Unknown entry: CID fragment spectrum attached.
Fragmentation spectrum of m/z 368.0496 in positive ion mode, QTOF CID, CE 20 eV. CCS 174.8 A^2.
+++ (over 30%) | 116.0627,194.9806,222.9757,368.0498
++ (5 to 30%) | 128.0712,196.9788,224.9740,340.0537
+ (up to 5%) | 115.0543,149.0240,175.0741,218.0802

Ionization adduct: [M+H]+. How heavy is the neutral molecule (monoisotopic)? 367.0419. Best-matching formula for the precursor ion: C16H19BrNO4+. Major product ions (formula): 340.0537 C15H19BrNO3+, 222.9757 C10H8BrO+, 194.9806 C9H8Br+, 128.0712 C6H10NO2+, 116.0627 C9H8+. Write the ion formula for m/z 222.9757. C10H8BrO+. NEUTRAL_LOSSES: CO (carbon monoxide) to 340.0537. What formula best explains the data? C16H18BrNO4. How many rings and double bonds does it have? 8. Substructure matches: carboxylic acid; amide; benzene ring; morpholine; aryl bromide. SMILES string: O=C(O)CC1CN(C(=O)C2(c3ccc(Br)cc3)CC2)CCO1. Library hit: 2-{4-[1-(4-bromophenyl)cyclopropanecarbonyl]morpholin-2-yl}acetic acid.
